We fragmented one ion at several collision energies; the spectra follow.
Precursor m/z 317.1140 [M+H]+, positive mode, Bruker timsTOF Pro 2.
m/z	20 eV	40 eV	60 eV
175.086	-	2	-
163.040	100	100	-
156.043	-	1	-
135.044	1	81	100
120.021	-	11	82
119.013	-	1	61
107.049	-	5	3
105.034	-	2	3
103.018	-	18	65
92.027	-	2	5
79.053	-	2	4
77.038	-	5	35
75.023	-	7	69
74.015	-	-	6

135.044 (C8H7O2+) becomes the base peak at high energy, while 163.040 (C9H7O3+) holds that role at low energy.
FORMULA: C16H16N2O5
SMILES: COC(=O)c1cccc(C(=O)N(C2CC2)C2CC(=O)NC2=O)c1
NAME: methyl 3-[cyclopropyl(2,5-dioxopyrrolidin-3-yl)carbamoyl]benzoate
